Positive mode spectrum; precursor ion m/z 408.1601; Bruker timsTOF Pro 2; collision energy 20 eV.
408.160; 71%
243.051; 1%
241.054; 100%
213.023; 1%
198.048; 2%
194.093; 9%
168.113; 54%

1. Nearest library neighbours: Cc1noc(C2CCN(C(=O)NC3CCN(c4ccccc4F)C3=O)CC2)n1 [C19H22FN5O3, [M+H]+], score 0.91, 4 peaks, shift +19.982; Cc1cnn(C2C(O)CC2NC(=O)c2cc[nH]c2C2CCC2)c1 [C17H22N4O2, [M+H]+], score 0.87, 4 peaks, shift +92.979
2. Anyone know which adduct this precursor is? [M+H]+
3. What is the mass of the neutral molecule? 407.1524
4. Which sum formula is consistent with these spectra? C19H23ClFN5O2
5. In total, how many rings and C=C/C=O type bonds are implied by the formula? 10
6. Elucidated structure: Cc1noc(C2CCN(C(=O)NC3CCN(c4ccc(Cl)c(F)c4)C3)CC2)n1
